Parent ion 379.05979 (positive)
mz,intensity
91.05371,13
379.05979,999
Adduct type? [M+H]+. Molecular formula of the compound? C17H18N2O2S3. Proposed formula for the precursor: C17H19N2O2S3+. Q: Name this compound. N-BENZYL-4-[4-(PROPAN-2-YL)-1,3-THIAZOL-2-YL]THIOPHENE-2-SULFONAMIDE. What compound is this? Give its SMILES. CC(C)c1csc(-c2csc(S(=O)(=O)NCc3ccccc3)c2)n1. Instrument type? Orbitrap ID-X. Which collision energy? 20% (normalized).
